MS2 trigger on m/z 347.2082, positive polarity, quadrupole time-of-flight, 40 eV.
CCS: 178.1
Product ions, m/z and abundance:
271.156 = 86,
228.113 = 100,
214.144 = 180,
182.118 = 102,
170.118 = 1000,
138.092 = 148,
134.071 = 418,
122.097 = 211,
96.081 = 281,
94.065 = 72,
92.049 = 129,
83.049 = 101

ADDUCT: [M+H]+
FORMULA: C18H26N4O3
SMILES: COCC(O)CN1CCC(Cc2nc(-c3cccc(C)n3)no2)CC1
